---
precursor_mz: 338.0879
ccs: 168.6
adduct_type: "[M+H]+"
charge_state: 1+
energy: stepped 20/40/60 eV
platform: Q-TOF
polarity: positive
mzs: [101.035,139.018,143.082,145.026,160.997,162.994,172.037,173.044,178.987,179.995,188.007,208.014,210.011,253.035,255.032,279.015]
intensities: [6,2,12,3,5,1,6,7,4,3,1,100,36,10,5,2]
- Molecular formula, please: C13H15ClF3N3O2
- Any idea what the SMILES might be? CC(C)NC(=O)NC(=O)CNc1ccc(Cl)c(C(F)(F)F)c1
